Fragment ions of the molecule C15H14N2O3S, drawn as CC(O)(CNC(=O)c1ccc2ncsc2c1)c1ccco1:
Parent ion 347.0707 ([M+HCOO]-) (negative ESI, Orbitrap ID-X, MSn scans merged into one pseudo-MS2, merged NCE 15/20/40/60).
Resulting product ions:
x=44.9977 y=8; x=57.9756 y=7; x=67.0188 y=12 = C4H3O-; x=70.0297 y=13 = C3H4NO-; x=98.0247 y=27 = C4H4NO2-; x=134.0069 y=35 = C7H4NS-; x=233.0389 y=100 = C11H9N2O2S-; x=301.0646 y=44 = C15H13N2O3S-
